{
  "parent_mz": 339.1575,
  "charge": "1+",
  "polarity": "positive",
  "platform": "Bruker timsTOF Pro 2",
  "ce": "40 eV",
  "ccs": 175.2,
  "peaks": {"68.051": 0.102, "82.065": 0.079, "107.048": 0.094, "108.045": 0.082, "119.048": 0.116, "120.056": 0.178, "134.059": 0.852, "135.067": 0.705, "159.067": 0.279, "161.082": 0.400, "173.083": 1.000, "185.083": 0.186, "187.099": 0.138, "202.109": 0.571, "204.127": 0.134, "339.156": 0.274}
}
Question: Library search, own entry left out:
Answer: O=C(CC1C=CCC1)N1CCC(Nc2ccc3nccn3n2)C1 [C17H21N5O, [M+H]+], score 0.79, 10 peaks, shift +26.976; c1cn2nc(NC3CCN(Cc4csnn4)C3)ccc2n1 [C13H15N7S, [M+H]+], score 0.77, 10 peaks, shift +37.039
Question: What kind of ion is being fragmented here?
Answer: [M+H]+
Question: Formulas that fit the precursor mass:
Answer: C17H18N6O2 (+3.3 ppm), C22H20F2O (+5.9 ppm), C22H18N4 (-8.6 ppm), C25H19F (+9.3 ppm); 53 CHNOPSFCl formulas within 10 ppm
Question: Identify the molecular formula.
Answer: C17H18N6O2
Question: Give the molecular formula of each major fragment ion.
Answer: 202.109 C10H12N5+, 173.083 C9H9N4+, 161.082 C8H9N4+, 159.067 C8H7N4+, 135.067 C6H7N4+
Question: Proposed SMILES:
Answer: O=C(COc1cccnc1)N1CCC(Nc2ccc3nccn3n2)C1
